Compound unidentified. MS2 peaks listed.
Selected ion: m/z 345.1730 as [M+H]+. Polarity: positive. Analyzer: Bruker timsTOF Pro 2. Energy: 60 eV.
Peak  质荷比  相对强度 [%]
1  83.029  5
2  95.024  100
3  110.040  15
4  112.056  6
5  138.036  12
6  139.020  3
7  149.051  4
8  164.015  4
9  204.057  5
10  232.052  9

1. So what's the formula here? C18H21FN4O2
2. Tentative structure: CNC(=O)c1cc(NC(=O)c2cnn(C3CCCCC3)c2)ccc1F
